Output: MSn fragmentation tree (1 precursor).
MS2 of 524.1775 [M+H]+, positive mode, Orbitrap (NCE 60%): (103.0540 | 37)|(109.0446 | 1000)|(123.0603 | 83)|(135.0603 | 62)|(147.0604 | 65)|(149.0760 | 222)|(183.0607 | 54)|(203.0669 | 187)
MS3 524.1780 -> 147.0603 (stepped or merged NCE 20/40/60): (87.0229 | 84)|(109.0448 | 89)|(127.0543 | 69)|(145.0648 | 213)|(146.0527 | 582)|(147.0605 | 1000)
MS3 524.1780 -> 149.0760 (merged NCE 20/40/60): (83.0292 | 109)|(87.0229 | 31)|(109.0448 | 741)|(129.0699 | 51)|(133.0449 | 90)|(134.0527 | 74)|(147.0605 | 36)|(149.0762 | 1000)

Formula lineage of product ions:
C28H28ClF5NO+ -(C18H20ClF4NO)-> C10H8F+
C28H28ClF5NO+ -(C18H18ClF4NO)-> C10H10F+
Question: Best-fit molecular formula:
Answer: C28H27ClF5NO
Question: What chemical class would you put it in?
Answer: Benzene and substituted derivatives / Diphenylmethanes
Question: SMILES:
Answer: OC1(c2ccc(Cl)c(C(F)(F)F)c2)CCN(CCCC(c2ccc(F)cc2)c2ccc(F)cc2)CC1
Question: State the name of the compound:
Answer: Penfluridol
